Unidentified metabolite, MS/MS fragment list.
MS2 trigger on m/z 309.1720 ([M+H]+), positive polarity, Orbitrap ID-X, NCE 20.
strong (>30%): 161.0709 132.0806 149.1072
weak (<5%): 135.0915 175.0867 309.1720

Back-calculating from [M+H]+, 309.1720 - 1.0073 yields a neutral mass of 308.1647 Da.
5 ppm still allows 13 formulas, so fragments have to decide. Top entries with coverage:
C15H21FN4O2 -0.4 ppm, 100%
C16H25N2O2P -2.1 ppm, 100%
C18H20N4O +3.3 ppm, 100%
Tie-break: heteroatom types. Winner C18H20N4O (+3.3 ppm, RDBE 11); runner-up C15H21FN4O2 needs more element kinds.
Assigned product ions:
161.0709 C9H9N2O+, loss of C9H12N2
149.1072 C9H13N2+, loss of C9H8N2O
135.0915 C8H11N2+, loss of C10H10N2O
132.0806 C9H10N+, loss of C9H11N3O
Explained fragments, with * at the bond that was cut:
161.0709 *C(=O)Nc1ccc2c(n1)CCC2
149.1072 *NC(c1ccccn1)C1CC1
135.0915 *Nc1ccc2c(n1)CCC2
132.0806 *C(c1ccccn1)C1CC1
Identified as c1cc2c(nc1NC(=O)NC(c1ccccn1)C1CC1)CCC2 (molecular formula C18H20N4O).
